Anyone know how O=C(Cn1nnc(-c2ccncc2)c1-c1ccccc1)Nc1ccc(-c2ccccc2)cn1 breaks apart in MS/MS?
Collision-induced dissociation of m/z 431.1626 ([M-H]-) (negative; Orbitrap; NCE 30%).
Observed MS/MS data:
431.161 = 171 | 261.078 = 53 | 224.082 = 254 | 221.083 = 999 | 207.092 = 746 | 205.077 = 186 | 180.082 = 127 | 169.077 = 175 |
129.046 = 182 | 104.051 = 544 | 103.030 = 42
